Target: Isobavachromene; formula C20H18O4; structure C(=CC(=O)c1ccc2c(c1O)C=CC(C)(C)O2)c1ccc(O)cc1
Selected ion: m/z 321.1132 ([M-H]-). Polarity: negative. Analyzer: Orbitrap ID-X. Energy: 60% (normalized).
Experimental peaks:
below 5%: [201.0548 [C12H9O3-]]
5-30%: [157.0651 [C11H9O-]]
above 30% of base peak: [119.0495 [C8H7O-]]
